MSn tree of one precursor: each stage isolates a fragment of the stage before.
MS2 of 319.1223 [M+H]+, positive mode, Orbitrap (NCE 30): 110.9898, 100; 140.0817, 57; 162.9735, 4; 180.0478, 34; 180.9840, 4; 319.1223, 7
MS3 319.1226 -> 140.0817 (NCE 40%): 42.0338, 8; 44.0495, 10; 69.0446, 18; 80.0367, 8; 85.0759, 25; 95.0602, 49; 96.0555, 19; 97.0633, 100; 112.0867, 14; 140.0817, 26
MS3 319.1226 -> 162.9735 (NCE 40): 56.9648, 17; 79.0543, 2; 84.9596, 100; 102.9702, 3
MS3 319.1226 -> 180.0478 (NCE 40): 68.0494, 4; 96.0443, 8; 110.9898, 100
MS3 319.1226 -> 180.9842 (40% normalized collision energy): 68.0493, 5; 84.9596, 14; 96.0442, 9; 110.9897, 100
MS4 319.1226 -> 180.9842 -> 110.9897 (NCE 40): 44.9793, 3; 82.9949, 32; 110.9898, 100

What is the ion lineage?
C15H19N4O2S+ -(C9H9NOS)-> C6H10N3O+
C15H19N4O2S+ -(C6H9N3O)-> C9H10NOS+
- What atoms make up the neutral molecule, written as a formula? C15H18N4O2S
- Top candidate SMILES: CN(C)c1cncc(OC2CCN(C(=O)c3cccs3)C2)n1
